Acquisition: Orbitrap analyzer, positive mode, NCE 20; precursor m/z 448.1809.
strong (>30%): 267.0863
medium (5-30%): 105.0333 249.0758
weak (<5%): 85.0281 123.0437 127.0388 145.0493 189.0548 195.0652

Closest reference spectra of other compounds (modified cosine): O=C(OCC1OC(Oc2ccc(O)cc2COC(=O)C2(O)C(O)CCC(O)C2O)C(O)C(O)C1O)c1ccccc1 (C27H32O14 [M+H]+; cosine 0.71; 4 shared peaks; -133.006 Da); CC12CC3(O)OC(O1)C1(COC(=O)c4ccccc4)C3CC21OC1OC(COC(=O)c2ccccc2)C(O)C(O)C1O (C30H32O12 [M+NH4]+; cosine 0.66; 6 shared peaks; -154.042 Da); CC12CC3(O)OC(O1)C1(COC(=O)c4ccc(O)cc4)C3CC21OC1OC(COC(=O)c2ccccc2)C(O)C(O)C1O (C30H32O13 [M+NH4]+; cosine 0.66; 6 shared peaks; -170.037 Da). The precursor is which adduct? [M+NH4]+. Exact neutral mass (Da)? 430.1475. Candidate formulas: C19H26O11 (-1.0 ppm), C16H26F3N2O6P (-2.3 ppm), C12H26N6O9S (-2.6 ppm), C16H27ClN8S2 (-4.2 ppm), C19H22F4N4OS (+4.7 ppm); 104 CHNOPSFCl formulas within 5 ppm. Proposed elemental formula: C19H26O11. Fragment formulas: 267.0863 C13H15O6+, 249.0758 C13H13O5+, 145.0493 C6H9O4+, 105.0333 C7H5O+. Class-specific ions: 105.0333 = benzoyl. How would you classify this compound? Organic oxygen compounds > Organooxygen compounds > Carbohydrates and carbohydrate conjugates. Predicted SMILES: O=C(OCC1OC(OC2COC(CO)C(O)C2O)C(O)C(O)C1O)c1ccccc1.
